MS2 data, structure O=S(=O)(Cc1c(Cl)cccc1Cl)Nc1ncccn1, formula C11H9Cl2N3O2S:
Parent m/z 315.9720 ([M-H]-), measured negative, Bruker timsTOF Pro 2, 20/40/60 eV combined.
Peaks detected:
92.0244 <100>(C4H2N3-) 93.0319 <43> 94.0397 <4>(C4H4N3-) 156.9956 <37> 315.9726 <44>(C11H8Cl2N3O2S-)
